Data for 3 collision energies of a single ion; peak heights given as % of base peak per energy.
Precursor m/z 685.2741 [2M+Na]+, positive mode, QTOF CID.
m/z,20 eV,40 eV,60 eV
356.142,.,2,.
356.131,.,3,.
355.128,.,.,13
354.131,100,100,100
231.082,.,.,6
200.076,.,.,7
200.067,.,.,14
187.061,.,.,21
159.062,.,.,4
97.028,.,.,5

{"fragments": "354.131 C18H21NNaO5+, 200.067 C10H11NNaO2+", "formula": "C18H21NO5", "smiles": "COCC1CN(C(=O)c2occc2COc2ccccc2)CCO1"}
